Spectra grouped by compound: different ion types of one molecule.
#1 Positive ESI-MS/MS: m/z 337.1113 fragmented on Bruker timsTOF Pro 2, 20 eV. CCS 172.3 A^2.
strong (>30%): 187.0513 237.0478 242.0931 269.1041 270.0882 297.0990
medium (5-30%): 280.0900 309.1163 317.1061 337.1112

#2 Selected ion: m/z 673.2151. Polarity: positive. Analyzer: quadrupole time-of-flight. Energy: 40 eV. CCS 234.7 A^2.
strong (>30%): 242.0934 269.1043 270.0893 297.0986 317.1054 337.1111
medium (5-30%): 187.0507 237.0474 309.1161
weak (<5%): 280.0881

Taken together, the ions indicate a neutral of 336.1040 from 337.1113 as [M+H]+; 336.1039 from 673.2151 as [2M+H]+.
Formula: C15H14F2N4O3
Fragments: from the [M+H]+ precursor, 317.1061 C15H14FN4O3+; 297.0990 C15H13N4O3+; 280.0900 C13H12F2N3O2+; 270.0882 C14H12N3O3+; 237.0478 C11H7F2N2O2+
Smiles: O=C1CN(C(=O)c2c[nH]nc2-c2cccc(OC(F)F)c2)CCN1
Name: 4-{3-[3-(difluoromethoxy)phenyl]-1H-pyrazole-4-carbonyl}piperazin-2-one
